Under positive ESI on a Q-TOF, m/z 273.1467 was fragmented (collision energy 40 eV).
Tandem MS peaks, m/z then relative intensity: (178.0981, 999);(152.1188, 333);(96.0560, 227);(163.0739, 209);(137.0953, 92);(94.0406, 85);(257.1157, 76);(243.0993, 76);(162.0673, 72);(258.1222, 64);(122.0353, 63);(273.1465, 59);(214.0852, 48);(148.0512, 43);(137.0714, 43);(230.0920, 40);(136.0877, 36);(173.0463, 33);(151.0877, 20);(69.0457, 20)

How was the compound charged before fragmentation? [M+H]+
Provide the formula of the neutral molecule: C13H16N6O
Suggested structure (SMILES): CC(C)(C)c1ncc(NC(=O)c2nccnc2N)cn1
